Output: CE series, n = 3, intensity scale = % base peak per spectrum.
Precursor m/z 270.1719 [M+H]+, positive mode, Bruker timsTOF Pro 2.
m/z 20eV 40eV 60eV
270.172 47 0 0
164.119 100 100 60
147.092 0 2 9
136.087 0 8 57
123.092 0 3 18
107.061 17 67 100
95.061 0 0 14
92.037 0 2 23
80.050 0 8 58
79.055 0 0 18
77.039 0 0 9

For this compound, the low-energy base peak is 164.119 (C9H14N3+) and the high-energy base peak is 107.061 (C6H7N2+).
Q: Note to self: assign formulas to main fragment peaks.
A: 164.119 C9H14N3+, 136.087 C7H10N3+, 107.061 C6H7N2+, 95.061 C5H7N2+, 92.037 C5H4N2+, 80.050 C5H6N+
Q: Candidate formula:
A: C15H19N5
Q: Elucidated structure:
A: c12c(nc(C)nc1NCc1ccc(N)nc1)CCCC2
